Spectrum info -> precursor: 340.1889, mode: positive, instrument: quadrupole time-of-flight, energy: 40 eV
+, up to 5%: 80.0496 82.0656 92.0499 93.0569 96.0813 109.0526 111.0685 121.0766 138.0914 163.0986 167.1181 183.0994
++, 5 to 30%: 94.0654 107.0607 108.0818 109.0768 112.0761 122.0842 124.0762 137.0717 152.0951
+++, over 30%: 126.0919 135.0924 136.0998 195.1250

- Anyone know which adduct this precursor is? [M+H]+
- Formula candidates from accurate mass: C17H21N7O (+2.6 ppm), C19H27F2NS (-4.7 ppm), C16H31ClFNOS (+5.1 ppm), C21H25NO3 (-5.4 ppm); 33 CHNOPSFCl formulas within 10 ppm
- Give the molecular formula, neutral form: C17H21N7O
- Fragment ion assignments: 195.1250 C9H15N4O+; 107.0607 C6H7N2+; 94.0654 C6H8N+
- What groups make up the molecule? methoxy; tertiary amine; benzene ring; pyrrolidine
- What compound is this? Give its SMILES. COC1CN(Cc2ncnn2-c2ccccc2)CC1c1cn(C)nn1
- Molecule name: 5-{[(3S,4S)-3-methoxy-4-(1-methyl-1H-1,2,3-triazol-4-yl)pyrrolidin-1-yl]methyl}-1-phenyl-1H-1,2,4-triazole
